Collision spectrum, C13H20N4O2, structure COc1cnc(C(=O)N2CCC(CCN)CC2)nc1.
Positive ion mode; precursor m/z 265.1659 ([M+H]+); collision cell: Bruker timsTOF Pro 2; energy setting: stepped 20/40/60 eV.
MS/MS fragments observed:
strong (>30%): 109.0403 [C5H5N2O+] 137.0353 [C6H5N2O2+] 265.1670 [C13H21N4O2+]
medium (5-30%): 82.0292 [C4H4NO+] 112.1127 [C7H14N+] 154.0621 [C6H8N3O2+] 248.1406 [C13H18N3O2+]
weak (<5%): 127.0506 166.0619 [C7H8N3O2+] 204.1135 [C11H14N3O+]
CCS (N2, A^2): 160.9
